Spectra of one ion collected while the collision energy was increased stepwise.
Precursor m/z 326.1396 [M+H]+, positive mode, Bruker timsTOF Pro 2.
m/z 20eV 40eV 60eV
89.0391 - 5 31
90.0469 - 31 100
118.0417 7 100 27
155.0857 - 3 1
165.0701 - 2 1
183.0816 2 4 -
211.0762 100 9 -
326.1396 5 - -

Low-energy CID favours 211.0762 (C14H11O2+), whereas high-energy CID favours 90.0469 (C7H6+).
1. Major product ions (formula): 211.0762 C14H11O2+; 118.0417 C8H6O+; 90.0469 C7H6+; 89.0391 C7H5+
2. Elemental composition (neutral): C19H19NO4
3. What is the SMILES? O=C(O)C1CCCN1C(=O)c1ccc(COc2ccccc2)cc1
